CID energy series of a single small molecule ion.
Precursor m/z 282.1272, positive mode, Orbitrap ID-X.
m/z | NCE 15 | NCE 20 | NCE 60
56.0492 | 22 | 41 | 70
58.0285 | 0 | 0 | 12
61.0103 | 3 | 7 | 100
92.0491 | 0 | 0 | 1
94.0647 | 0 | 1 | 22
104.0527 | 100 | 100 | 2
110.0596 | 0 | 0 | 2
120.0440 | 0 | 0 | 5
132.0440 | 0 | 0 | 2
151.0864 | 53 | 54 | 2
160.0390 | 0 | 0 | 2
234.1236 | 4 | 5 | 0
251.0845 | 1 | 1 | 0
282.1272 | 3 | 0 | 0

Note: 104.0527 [C4H10NS+] is the top peak at low CE, replaced by 61.0103 [C2H5S+] once the energy is high.
Precursor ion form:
[M+H]+
Fragment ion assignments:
151.0864 C8H11N2O+, 104.0527 C4H10NS+, 94.0647 C6H8N+, 61.0103 C2H5S+, 58.0285 C2H4NO+, 56.0492 C3H6N+
Q: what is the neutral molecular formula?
C13H19N3O2S
What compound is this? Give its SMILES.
CNC(=O)c1cccc(NC(=O)C(N)CCSC)c1
